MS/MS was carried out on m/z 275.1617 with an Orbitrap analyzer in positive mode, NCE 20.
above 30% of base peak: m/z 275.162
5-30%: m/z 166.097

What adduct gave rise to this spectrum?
[M+H]+
Neutral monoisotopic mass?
274.1542
What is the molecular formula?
C13H18N6O
Which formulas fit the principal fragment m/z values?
166.097 C8H12N3O+
Note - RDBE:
8
Which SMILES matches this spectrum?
COCc1nc(C)cc(N2CC(c3n[nH]c(C)n3)C2)n1
